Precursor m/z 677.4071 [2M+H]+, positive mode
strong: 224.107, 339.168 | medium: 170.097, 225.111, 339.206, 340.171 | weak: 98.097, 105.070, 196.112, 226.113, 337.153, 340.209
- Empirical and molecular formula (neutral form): C21H26N2O2
- Major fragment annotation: 339.206 C21H27N2O2+, 224.107 C15H14NO+, 196.112 C14H14N+, 170.097 C12H12N+
- Structure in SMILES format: O=C(c1cccc(NCCc2ccccc2)c1)N1CCCC(CO)C1
- Instrument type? Bruker timsTOF Pro 2
- CE: 60 eV
- CCS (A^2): 260.1
